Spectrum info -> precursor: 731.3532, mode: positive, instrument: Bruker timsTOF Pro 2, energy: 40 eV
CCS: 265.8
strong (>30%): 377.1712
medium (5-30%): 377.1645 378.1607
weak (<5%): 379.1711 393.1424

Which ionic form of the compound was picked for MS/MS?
[2M+Na]+
What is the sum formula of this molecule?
C18H22N6O2
